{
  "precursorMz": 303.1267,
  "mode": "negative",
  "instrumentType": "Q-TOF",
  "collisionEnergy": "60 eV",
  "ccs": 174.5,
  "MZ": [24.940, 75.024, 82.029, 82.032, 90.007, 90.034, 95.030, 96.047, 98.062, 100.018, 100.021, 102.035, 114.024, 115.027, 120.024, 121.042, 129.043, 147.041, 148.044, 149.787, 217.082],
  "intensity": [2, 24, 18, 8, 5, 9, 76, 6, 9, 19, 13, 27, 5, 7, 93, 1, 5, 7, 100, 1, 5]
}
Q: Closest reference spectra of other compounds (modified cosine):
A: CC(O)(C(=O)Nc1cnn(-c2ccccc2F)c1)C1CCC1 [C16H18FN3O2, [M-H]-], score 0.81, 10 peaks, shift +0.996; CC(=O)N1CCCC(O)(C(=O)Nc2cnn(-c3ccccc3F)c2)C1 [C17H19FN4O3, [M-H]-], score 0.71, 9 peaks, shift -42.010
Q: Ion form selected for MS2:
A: [M-H]-
Q: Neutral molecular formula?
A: C15H17FN4O2
Q: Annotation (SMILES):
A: O=C(NCC1CC(O)C1)Nc1cnn(-c2ccccc2F)c1
Q: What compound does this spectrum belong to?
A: 1-[1-(2-fluorophenyl)-1H-pyrazol-4-yl]-3-[(3-hydroxycyclobutyl)methyl]urea
